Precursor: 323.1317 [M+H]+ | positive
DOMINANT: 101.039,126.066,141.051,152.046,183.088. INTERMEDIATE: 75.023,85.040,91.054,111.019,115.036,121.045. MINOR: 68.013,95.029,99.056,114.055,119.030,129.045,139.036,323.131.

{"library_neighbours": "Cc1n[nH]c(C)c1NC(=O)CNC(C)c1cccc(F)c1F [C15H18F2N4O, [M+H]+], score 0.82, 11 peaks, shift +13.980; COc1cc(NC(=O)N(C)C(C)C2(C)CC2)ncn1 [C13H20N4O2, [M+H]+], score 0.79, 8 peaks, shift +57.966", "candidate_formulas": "C15H16F2N4O2 (+0.9 ppm), C10H19F5N4S (-2.0 ppm), C20H19ClN2 (+2.3 ppm); 52 CHNOPSFCl formulas within 10 ppm", "formula": "C15H16F2N4O2", "smiles": "c1nc(NC(=O)N(C)C(C)c2ccc(F)c(F)c2)cc(OC)n1", "name": "1-[1-(3,4-difluorophenyl)ethyl]-3-(6-methoxypyrimidin-4-yl)-1-methylurea", "instrument": "Bruker timsTOF Pro 2", "collision_energy": "20/40/60 eV combined", "ccs": "171.1"}
